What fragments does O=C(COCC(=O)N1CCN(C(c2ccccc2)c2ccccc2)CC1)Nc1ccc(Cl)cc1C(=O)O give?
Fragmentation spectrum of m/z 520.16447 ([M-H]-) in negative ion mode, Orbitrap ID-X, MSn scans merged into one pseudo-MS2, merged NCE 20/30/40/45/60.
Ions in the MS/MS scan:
44.99799(0.06) = CHO2-, 58.02947(0.03) = C2H4NO-, 126.01132(1.00) = C6H5ClN-, 154.00639(0.12) = C7H5ClNO-
168.02208(0.07) = C8H7ClNO-, 170.00133(0.03) = C7H5ClNO2-, 182.00123(0.50) = C8H5ClNO2-, 224.01150(0.04) = C10H7ClNO3-
293.16497(0.03) = C19H21N2O-, 476.17280(0.23) = C27H27ClN3O3-, 520.16214(0.88) = C28H27ClN3O5-
